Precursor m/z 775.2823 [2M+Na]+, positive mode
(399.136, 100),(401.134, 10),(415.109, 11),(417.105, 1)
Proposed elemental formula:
C19H24N2O4S
MS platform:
Bruker timsTOF Pro 2
Energy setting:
stepped 20/40/60 eV
CCS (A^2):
271.1
